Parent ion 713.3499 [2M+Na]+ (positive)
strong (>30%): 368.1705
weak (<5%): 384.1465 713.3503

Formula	C17H23N5O3
Fragments	368.1705 C17H23N5NaO3+
Instrument	Bruker timsTOF Pro 2
Collision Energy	20 eV
Ccs	266.8
